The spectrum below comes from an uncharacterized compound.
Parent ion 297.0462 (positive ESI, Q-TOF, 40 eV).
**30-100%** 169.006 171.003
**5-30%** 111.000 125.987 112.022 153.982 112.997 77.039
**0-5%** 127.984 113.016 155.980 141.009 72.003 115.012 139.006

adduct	[M+H]+
neutral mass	296.0386
precursor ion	C13H14ClN2O2S+
fragments	169.006 C8H6ClO2+; 153.982 C7H3ClO2+; 125.987 C6H3ClO+; 113.016 C6H6Cl+; 112.022 C5H6NS+; 111.000 C6H4Cl+; 77.039 C6H5+
diagnostic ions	77.039 = phenyl
formula	C13H13ClN2O2S
rdbe	8
groups	amide, methoxy, benzene ring, thiazole, aryl chloride
smiles	COc1ccc(Cl)cc1C(=O)NCc1nc(C)cs1
name	5-chloro-2-methoxy-N-[(4-methyl-1,3-thiazol-2-yl)methyl]benzamide
